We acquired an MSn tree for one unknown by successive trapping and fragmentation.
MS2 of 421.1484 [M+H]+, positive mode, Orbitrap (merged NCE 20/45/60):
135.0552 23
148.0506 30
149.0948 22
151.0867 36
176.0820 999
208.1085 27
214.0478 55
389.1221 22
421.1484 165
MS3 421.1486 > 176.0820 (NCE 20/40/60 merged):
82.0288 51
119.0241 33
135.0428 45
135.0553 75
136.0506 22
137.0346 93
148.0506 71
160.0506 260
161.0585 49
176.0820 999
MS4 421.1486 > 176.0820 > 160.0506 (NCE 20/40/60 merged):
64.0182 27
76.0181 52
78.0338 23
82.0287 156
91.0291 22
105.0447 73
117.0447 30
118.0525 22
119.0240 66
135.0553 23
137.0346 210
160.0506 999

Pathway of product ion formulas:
C20H20F3N4O3+ -(C11H10F3NO2)-> C9H10N3O+ -(CH4)-> C8H6N3O+
Formula: C20H19F3N4O3. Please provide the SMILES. C(=O)(Nc1ccc(N(C)CCOC)nc1)c1nc(-c2ccccc2)oc1C(F)(F)F. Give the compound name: DGAT1-IN-3.
